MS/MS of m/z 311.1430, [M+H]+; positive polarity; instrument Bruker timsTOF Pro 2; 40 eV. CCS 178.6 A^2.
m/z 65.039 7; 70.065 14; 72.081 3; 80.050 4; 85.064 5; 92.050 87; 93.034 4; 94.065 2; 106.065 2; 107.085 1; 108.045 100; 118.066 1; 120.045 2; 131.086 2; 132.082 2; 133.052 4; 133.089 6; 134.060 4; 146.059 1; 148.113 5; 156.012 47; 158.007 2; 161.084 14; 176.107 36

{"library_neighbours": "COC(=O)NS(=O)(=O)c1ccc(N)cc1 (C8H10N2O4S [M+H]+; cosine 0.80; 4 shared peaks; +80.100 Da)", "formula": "C15H22N2O3S", "fragments": "176.107 C11H14NO+, 161.084 C10H11NO+, 156.012 C6H6NO2S+, 92.050 C6H6N+, 70.065 C4H8N+", "smiles": "CC(C)CC(=O)Nc1ccc(S(=O)(=O)N2CCCC2)cc1"}
